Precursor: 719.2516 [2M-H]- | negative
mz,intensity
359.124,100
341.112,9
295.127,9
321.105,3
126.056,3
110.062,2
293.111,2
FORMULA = C16H19F3N2O4
NAME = 1-[({[3-(2,2,2-trifluoroethoxy)phenyl]methyl}carbamoyl)methyl]pyrrolidine-2-carboxylic acid
SMILES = O=C(CN1CCCC1C(=O)O)NCc1cccc(OCC(F)(F)F)c1
INSTRUMENT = Bruker timsTOF Pro 2
COLLISION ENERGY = stepped 20/40/60 eV
CCS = 247.9
